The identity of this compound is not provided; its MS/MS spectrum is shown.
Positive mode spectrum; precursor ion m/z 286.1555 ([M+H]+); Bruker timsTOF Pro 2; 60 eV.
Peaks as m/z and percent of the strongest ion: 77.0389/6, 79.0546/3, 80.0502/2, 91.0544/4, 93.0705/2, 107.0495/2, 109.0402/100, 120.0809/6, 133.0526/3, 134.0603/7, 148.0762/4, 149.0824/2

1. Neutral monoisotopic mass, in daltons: 285.1477
2. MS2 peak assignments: 134.0603 C8H8NO+; 120.0809 C8H10N+; 109.0402 C5H5N2O+
3. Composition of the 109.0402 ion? C5H5N2O+
4. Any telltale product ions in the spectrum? 77.0389 = phenyl
5. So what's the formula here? C16H19N3O2
6. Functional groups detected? amide; benzene ring; pyrazole
7. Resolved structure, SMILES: CCn1nc(C)cc1C(=O)N1CCOc2cc(C)ccc21
